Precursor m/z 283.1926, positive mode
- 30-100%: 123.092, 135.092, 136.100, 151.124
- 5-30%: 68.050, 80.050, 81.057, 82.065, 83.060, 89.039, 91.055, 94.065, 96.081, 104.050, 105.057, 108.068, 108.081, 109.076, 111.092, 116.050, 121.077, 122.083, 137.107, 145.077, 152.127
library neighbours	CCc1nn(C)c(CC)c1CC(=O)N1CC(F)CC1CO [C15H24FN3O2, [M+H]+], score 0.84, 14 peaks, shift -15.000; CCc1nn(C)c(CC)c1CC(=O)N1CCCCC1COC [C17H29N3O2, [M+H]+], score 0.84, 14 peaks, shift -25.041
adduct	[M+H]+
candidate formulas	C17H22N4 (+3.1 ppm), C9H26N6O2S (+5.4 ppm), C12H28FN2O2P (-6.8 ppm); 12 CHNOPSFCl formulas within 10 ppm
formula	C17H22N4
fragments	151.124 C9H15N2+, 136.100 C8H12N2+, 135.092 C8H11N2+
smiles	CCc1nn(C)c(CC)c1CNc1ccc(CC#N)cc1
instrument	Bruker timsTOF Pro 2
collision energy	60 eV
ccs	170.4
